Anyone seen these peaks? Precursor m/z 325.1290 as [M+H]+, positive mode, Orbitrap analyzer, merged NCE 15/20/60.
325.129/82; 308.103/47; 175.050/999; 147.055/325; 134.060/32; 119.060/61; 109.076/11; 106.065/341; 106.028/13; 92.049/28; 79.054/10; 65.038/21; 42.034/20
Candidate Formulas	C9H20N6O5S (+0.4 ppm), C12H17ClN8O (+1.0 ppm), C17H16N4O3 (-1.6 ppm), C10H21F4N2O3P (-2.7 ppm), C12H19F3N4OS (-4.5 ppm); 26 CHNOPSFCl formulas within 5 ppm
Formula	C17H16N4O3
Smiles	Cn1cc(C(=O)NCc2ccc(C(N)=O)cc2)c(-c2ccoc2)n1
